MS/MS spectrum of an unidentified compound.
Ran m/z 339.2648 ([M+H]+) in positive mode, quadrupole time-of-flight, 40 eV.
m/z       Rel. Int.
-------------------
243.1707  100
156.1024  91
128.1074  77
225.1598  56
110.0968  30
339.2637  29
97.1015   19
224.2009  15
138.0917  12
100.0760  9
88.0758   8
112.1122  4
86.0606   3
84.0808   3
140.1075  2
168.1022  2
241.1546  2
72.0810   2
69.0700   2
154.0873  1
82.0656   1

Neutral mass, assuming [M+H]+: 339.2648 - 1.0073 = 338.2575 Da.
13 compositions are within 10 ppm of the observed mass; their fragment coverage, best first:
C19H34N2O3 +1.7 ppm, 100%
C13H35N6O2P +4.8 ppm, 68%
C15H30N8O +9.7 ppm, 55%
C17H36F2N2S +2.4 ppm, 30%
C12H34N8OS -0.3 ppm, 29%
Fragment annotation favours C19H34N2O3, with a +1.7 ppm error and RDBE of 4.
Fragment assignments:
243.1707 C12H23N2O3+, loss of C7H12
225.1598 C12H21N2O2+, loss of C7H14O
224.2009 C14H26NO+, loss of C5H9NO2
156.1024 C8H14NO2+, loss of C11H21NO
138.0917 C8H12NO+, loss of C11H23NO2
128.1074 C7H14NO+, loss of C12H21NO2
110.0968 C7H12N+, loss of C12H23NO3
100.0760 C5H10NO+, loss of C14H25NO2; methylene-morpholinium
97.1015 C7H13+, loss of C12H22N2O3
Likely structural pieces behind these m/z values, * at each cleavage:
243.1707 *OCCN1CCCC(C(=O)N2CCOCC2)C1
225.1598 *CCN1CCCC(C(=O)N2CCOCC2)C1
224.2009 *C1CCCN(CCOC2CCCCC2C)C1
138.0917 *CCN1CCCC(C(*)=O)C1
Structure: C(CN1CCCC(C(=O)N2CCOCC2)C1)OC1CCCCC1C (C19H34N2O3).
